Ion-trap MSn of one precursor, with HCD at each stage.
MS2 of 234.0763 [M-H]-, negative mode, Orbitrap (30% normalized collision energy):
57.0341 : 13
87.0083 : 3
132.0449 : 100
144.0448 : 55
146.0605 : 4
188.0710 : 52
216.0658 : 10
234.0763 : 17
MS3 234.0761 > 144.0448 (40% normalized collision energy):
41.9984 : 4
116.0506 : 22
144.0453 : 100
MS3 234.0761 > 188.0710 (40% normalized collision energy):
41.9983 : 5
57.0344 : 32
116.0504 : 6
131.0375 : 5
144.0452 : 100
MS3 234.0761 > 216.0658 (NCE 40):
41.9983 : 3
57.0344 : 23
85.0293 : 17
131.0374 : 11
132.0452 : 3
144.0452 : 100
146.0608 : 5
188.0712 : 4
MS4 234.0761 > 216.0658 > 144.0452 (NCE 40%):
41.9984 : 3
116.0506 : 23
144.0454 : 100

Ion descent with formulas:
C12H12NO4- -(C3H6O3)-> C9H6NO-
C12H12NO4- -(CH2O2)-> C11H10NO2-
C12H12NO4- -(H2O)-> C12H10NO3- -(C3H4O2)-> C9H6NO-
{"formula": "C12H13NO4", "smiles": "OC(C)(CN1Cc2ccccc2C1=O)C(=O)O"}
